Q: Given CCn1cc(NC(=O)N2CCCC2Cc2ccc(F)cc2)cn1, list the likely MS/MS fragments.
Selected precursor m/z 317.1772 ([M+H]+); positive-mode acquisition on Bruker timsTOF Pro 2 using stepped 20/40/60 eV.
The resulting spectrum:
strong (>30%): 110.0353 138.0666 317.1775
medium (5-30%): 109.0451 135.0610 180.1187 206.0979
weak (<5%): 82.0399
